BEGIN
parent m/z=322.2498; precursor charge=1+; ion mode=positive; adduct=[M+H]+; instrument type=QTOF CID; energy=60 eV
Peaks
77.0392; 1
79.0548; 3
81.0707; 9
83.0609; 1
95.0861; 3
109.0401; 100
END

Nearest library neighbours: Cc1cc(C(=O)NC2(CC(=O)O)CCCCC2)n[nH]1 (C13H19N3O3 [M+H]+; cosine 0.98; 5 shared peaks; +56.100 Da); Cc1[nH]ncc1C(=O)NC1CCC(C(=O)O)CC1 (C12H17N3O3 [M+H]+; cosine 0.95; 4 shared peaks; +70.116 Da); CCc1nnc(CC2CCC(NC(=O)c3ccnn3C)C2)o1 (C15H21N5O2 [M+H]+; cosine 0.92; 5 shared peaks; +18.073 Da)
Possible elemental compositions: C18H31N3O2 (+2.8 ppm), C17H36ClNO2 (-2.9 ppm), C15H35N3O2S (-7.7 ppm); 10 CHNOPSFCl formulas within 10 ppm
Formula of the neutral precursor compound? C18H31N3O2
For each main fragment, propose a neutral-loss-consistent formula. 109.0401 C5H5N2O+, 81.0707 C6H9+, 79.0548 C6H7+
Compute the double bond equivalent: 5
Compound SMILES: Cc1cc(C(=O)NC(CCO)C2CCCCC2)nn1C(C)(C)C
Assigned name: 1-tert-butyl-N-(1-cyclohexyl-3-hydroxypropyl)-5-methyl-1H-pyrazole-3-carboxamide
